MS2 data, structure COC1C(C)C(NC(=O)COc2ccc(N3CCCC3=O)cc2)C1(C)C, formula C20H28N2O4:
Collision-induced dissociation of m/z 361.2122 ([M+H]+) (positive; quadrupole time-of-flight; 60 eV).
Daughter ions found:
abundant (> 30 %): [160.076 [C10H10NO+] / 122.061 [C7H8NO+] / 95.086 [C7H11+] / 162.093 [C10H12NO+] / 67.055 [C5H7+]]
less abundant (5–30 %): [178.087 [C10H12NO2+] / 91.055 [C7H7+] / 106.066 [C7H8N+] / 132.045 [C8H6NO+] / 117.058 [C8H7N+] / 115.055 [C9H7+] / 93.070 [C7H9+] / 104.050 [C7H6N+] / 77.038 [C6H5+] / 94.066 [C6H8N+] / 96.081 [C6H10N+]]
Ion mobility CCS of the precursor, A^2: 185.2
